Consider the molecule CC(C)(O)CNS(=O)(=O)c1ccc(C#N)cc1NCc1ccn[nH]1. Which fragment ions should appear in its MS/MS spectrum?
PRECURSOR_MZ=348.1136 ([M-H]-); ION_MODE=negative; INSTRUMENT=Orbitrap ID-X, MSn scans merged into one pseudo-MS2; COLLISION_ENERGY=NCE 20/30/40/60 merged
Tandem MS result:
strong (>30%): 117.046 [C7H5N2-] 268.076 [C11H14N3O3S-] 196.019 [C7H6N3O2S-] 132.057
medium (5-30%): 77.966 [NO2S-] 181.008 [C7H5N2O2S-] 131.049 118.030
